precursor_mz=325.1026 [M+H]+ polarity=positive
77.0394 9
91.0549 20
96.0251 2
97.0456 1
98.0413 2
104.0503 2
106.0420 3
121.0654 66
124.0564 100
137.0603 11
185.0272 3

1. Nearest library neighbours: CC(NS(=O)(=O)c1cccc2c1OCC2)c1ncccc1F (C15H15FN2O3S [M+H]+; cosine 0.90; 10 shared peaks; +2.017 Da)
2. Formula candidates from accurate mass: C11H20ClF3O5 (+0.6 ppm), C15H17FN2O3S (+2.9 ppm), C8H14F2N8O2S (+7.6 ppm); 77 CHNOPSFCl formulas within 10 ppm
3. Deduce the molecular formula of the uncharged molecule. C15H17FN2O3S
4. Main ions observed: 124.0564 C7H7FN+
5. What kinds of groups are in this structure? methoxy; sulfonamide; benzene ring; pyridine; aryl fluoride
6. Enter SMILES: COc1ccc(S(=O)(=O)NC(C)c2ncccc2F)c(C)c1
7. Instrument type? Bruker timsTOF Pro 2
8. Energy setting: 40 eV
